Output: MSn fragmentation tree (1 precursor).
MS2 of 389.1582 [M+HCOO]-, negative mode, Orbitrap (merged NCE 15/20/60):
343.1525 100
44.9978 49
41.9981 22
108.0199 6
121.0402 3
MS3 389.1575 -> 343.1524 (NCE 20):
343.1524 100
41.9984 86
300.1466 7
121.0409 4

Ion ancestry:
C17H21N6O5- -(CH2O2)-> C16H19N6O3-
Question: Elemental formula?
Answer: C16H20N6O3
Question: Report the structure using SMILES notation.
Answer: NC(=O)c1ccc(C(=O)Nc2cnn(CCN3CCOCC3)c2)nc1
